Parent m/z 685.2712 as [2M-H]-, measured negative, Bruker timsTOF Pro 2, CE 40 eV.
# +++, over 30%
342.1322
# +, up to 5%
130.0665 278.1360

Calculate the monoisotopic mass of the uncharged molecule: 343.1395. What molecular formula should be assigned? C17H20F3NO3. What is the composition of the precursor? C34H39F6N2O6-. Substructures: carboxylic acid, amide, benzene ring, trifluoromethyl. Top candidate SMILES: O=C(CCc1ccc(C(=O)O)cc1)NC1CCCCC1C(F)(F)F.
